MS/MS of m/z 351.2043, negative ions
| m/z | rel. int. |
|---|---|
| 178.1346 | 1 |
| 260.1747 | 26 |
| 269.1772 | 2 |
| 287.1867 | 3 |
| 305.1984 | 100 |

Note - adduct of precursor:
[M+HCOO]-
Neutral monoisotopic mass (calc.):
306.2056
State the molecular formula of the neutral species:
C16H26N4O2
Precursor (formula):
C17H27N4O4-
Structure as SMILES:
CC(C)c1cc(N2CCCC(O)(C(N)=O)C2)nc(C(C)C)n1
MS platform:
Bruker timsTOF Pro 2
Energy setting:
stepped 20/40/60 eV
CCS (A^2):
188.9
